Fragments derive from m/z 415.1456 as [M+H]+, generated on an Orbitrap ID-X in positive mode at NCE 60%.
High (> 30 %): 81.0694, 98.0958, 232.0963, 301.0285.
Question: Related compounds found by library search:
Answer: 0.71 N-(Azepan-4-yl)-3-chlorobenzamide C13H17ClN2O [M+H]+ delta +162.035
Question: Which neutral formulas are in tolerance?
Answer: C17H20F6N2O3 (+1.2 ppm), C12H22Cl2F2N10 (+2.2 ppm), C23H24FO4P (-3.1 ppm); 90 CHNOPSFCl formulas within 5 ppm
Question: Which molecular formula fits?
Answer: C17H20F6N2O3
Question: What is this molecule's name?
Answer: flecainide
Question: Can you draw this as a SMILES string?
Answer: c1cc(OCC(F)(F)F)c(C(=O)NCC2CCCCN2)cc1OCC(F)(F)F
